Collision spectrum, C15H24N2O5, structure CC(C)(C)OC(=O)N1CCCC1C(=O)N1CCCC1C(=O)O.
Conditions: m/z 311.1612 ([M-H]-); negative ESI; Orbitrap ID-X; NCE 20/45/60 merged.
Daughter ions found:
(41.998,50); (57.034,189); (73.065,182); (114.055,116); (165.066,211); (193.097,136); (211.108,105); (311.160,1000)
